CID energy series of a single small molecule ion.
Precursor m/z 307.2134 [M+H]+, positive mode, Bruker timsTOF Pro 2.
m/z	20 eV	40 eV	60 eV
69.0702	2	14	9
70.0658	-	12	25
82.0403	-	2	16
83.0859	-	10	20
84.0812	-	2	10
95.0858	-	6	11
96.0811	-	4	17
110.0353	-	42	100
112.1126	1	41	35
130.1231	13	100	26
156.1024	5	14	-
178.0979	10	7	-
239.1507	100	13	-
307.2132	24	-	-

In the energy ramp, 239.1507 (C11H19N4O2+) starts as the base peak and 110.0353 (C4H4N3O+) ends as it.
Fragments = 239.1507 C11H19N4O2+, 156.1024 C8H14NO2+, 130.1231 C7H16NO+, 112.1126 C7H14N+, 110.0353 C4H4N3O+, 96.0811 C6H10N+, 95.0858 C7H11+, 83.0859 C6H11+
Formula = C16H26N4O2
Smiles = CC(C1CC1)n1cc(NC(=O)N2CCC(C)(CO)CC2)cn1
